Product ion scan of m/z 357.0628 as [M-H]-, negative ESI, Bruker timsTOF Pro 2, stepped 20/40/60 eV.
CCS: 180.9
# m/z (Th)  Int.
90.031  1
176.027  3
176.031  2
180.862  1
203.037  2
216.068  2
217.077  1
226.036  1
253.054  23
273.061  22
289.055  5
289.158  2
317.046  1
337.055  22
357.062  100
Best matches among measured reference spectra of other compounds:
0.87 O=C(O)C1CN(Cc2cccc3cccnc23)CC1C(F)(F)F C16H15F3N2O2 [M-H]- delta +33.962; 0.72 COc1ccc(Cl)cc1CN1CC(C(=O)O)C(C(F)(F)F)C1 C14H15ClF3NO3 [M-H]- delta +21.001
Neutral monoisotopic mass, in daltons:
358.0696
Based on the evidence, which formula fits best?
C16H14ClF3N2O2
Major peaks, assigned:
337.055 C16H12ClF2N2O2-, 273.061 C15H11ClFN2-, 253.054 C15H10ClN2-
Elucidated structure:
O=C(O)C1CN(Cc2ccc(Cl)c3cccnc23)CC1C(F)(F)F
